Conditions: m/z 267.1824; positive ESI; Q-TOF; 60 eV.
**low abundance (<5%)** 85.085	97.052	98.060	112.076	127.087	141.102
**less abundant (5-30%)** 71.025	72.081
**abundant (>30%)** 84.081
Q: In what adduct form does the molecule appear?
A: [M+H]+
Q: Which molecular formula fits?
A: C13H22N4O2
Q: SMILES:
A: CC(C)(C)c1nnc(CNC2C(=O)NCC2(C)C)o1
